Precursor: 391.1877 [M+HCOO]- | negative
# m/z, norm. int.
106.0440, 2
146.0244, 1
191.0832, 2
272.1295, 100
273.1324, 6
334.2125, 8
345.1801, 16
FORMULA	C19H26N2O4
FRAGMENTS	345.1801 C19H25N2O4-, 272.1295 C16H18NO3-
SMILES	CNC(=O)CC1(O)CCCN(C(=O)c2ccc(OC3CCC3)cc2)C1
INSTRUMENT	Bruker timsTOF Pro 2
COLLISION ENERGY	20/40/60 eV combined
CCS	196.0
